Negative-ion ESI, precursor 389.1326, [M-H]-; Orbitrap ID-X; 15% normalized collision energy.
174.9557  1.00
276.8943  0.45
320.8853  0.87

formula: C15H18N8O5
